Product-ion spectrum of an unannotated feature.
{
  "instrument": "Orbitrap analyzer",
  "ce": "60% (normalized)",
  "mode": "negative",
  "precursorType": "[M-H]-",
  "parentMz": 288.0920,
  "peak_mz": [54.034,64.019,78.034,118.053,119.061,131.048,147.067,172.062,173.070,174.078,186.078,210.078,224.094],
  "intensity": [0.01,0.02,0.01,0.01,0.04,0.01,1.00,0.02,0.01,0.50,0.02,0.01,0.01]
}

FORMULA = C13H15N5OS
SMILES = Cc1nc(-c2ccnc(NC(=O)CC3CSC3)c2)n[nH]1
